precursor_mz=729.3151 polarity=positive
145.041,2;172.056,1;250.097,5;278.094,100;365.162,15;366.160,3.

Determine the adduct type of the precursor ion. [2M+H]+. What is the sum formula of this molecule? C20H20N4O3. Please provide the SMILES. Cc1ccc(NC(=O)c2cnc3ccccn23)cc1C(=O)N1CCOCC1. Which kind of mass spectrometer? Bruker timsTOF Pro 2. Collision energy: 60 eV. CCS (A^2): 266.8.
